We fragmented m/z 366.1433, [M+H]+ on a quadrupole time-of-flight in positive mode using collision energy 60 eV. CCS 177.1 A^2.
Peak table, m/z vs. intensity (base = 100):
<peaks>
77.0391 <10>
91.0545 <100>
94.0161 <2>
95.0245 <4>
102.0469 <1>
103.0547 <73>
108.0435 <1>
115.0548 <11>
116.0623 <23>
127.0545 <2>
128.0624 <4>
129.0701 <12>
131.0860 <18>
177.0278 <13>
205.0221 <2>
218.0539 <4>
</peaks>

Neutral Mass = 365.1351
Precursor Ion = C18H19F3N3O2+
Fragments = 131.0860 C10H11+, 103.0547 C8H7+, 91.0545 C7H7+
Diagnostic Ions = 77.0391 = phenyl
Formula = C18H18F3N3O2
Rdbe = 10
Groups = amide; benzene ring; trifluoromethyl
Smiles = CN(CC1(c2ccccc2)CC1)C(=O)c1ccc(OCC(F)(F)F)nn1
